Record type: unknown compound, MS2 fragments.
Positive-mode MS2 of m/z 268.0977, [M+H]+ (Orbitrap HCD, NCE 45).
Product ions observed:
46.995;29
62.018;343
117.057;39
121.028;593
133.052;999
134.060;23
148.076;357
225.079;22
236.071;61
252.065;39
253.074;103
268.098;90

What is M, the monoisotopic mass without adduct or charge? 267.0895
Fragment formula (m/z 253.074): C15H11NO3+
Formula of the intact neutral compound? C16H13NO3
Unsaturation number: 11
Present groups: methoxy; aniline nitrogen; benzene ring
Proposed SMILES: COc1cccc(-c2cc(=O)c3ccccc3o2)c1N
Name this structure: 2-(2-amino-3-methoxyphenyl)-4H-1-benzopyran-4-one
Detected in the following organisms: Pestalotiopsis neglecta
